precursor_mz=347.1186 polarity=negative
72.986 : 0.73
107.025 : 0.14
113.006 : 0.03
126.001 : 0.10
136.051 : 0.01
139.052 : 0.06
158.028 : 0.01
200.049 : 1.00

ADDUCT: [M-H]-
FORMULA: C16H20N4O3S
SMILES: COC(=O)CCCc1nnc(NC(=O)NCc2ccc(C)cc2)s1
INSTRUMENT: Bruker timsTOF Pro 2
COLLISION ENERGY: 40 eV
CCS: 206.7
